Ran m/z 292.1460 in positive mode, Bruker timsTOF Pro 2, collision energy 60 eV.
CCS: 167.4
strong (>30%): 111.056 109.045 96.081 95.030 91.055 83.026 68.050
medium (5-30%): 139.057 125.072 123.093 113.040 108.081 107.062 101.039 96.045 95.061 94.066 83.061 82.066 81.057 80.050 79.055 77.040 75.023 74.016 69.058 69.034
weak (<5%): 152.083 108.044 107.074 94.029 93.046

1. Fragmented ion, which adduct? [M+H]+
2. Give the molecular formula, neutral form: C15H18FN3O2
3. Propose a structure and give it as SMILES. n1c(C)noc1C1CCN(CCOc2ccccc2F)C1
